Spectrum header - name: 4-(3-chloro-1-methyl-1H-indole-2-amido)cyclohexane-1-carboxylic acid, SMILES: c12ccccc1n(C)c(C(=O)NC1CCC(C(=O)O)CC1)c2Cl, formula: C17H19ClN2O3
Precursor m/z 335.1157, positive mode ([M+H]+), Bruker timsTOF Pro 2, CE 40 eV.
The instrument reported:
TALL, > 30 %: 192.022 | MEDIUM, 5–30 %: 166.043 / 164.027 / 131.074 / 123.000 / 81.070 | SHORT, ≤ 5 %: 125.016 / 79.055
